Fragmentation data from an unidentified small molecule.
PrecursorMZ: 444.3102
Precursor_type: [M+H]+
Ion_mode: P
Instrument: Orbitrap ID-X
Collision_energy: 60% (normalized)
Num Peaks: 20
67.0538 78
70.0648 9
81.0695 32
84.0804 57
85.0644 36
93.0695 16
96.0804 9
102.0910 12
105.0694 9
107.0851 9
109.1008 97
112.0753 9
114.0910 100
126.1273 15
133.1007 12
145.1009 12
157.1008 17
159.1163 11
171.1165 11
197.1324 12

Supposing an [M+H]+ ion, M works out to 444.3102 - 1.0073 = 443.3029 Da.
Taking C27H41NO4 from the 19 candidates at 5 ppm (-1.4 ppm error, RDBE 8).
Peak-by-peak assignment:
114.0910 C6H12NO+, loss of C21H30O3
109.1008 C8H13+, loss of C19H29NO4
85.0644 C5H9O+, loss of C22H33NO3
84.0804 C5H10N+, loss of C22H32O4; tetrahydropyridinium (piperidine type)
67.0538 C5H7+, loss of C22H35NO4
Superclass/class: Steroids and steroid derivatives
Taxonomic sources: Fritillaria pallidiflora
What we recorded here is Yibeissine, with formula C27H41NO4 and SMILES CC1=C2C(O)C3C(CC(=O)C4CC(O)CCC43C)C2CCC12OC1CC(C)CNC1C2C.
